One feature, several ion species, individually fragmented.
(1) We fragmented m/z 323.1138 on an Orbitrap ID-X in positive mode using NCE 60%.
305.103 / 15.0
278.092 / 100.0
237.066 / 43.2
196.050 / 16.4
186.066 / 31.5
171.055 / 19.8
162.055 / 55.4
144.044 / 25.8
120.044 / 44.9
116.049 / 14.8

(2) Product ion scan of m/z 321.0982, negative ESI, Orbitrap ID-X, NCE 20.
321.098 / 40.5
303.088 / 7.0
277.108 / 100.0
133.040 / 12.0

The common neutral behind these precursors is 322.1065 from 323.1138 as [M+H]+; 322.1055 from 321.0982 as [M-H]-.
FORMULA: C17H14N4O3
FRAGMENTS: from the [M-H]- precursor, 303.088 C17H11N4O2-; 277.108 C16H13N4O-
SMILES: O=C(O)c1ccccc1Nc1ccnc(Nc2cccc(O)c2)n1
NAME: 4-anilinopyrimidine 8c
